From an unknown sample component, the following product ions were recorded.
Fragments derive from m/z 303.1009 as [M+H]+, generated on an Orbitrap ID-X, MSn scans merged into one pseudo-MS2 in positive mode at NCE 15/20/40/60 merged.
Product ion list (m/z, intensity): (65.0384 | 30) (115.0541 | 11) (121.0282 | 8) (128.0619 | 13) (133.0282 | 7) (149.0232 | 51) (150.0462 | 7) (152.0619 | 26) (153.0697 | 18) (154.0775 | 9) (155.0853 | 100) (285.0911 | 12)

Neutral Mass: 302.0943
Neutral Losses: H2O (water) to 285.0911
Formula: C20H14O3
Rdbe: 14
Smiles: O=C(O)c1ccccc1C(=O)c1ccc2c3c(cccc13)CC2
